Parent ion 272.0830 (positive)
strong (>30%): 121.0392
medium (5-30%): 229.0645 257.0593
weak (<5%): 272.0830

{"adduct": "[M+H]+", "neutral_mass": "271.0757", "candidate_formulas": "C8H18ClN3O3S (-0.1 ppm), C14H10FN3O2 (+0.1 ppm), C6H12ClF2N7O (-1.0 ppm), C11H14ClF4N (+2.3 ppm), C9H10F5N3O (+4.9 ppm); 14 CHNOPSFCl formulas within 5 ppm", "formula": "C14H10FN3O2", "fragments": "257.0593 C13H8FN3O2+", "smiles": "c1(-c2ccncc2)noc(-c2cccc(OC)c2F)n1", "instrument": "Orbitrap ID-X", "collision_energy": "45% (normalized)"}
